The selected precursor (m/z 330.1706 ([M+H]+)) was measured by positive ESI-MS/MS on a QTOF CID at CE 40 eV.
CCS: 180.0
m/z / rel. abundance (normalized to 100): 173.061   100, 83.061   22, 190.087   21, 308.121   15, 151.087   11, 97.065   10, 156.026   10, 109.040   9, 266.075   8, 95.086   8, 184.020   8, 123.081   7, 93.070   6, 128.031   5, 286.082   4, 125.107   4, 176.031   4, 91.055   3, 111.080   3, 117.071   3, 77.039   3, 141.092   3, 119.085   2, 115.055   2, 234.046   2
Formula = C19H23NO4
Groups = amide; benzene ring; furan
Smiles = Cc1c(C(=O)NC2CCOC23CCOCC3)oc2c(C)cccc12
